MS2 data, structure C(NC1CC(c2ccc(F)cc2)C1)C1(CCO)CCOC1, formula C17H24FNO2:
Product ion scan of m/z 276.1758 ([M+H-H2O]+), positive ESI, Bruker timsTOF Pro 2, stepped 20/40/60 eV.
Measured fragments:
Ion m/z	height	ion
276.1759	999	C17H23FNO+
109.0456	765	C7H6F+
149.0769	524	C10H10F+
134.0523	123	C9H7F+
147.0611	63	C10H8F+
83.0307	53
129.0700	43	C10H9+
128.0636	31
128.1079	25	C7H14NO+
127.0562	23
129.0736	23
